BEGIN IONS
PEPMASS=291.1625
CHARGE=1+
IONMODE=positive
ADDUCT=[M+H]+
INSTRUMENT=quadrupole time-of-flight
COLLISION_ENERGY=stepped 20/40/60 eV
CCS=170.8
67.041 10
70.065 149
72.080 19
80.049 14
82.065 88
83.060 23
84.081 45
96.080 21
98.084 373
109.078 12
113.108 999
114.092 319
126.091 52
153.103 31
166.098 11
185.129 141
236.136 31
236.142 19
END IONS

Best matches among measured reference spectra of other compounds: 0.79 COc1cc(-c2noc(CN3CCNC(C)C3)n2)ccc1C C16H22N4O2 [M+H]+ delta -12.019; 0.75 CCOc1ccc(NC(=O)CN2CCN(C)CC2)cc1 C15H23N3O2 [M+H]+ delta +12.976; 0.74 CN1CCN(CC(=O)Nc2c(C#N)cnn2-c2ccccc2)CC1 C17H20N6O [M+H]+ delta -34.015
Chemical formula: C15H19FN4O
Elemental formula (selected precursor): C15H20FN4O+
Assign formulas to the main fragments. 113.108 C6H13N2+; 98.084 C5H10N2+; 84.081 C5H10N+; 82.065 C5H8N+; 70.065 C4H8N+
Give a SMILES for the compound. Cc1cc(-c2noc(CN3CCNC(C)C3)n2)ccc1F
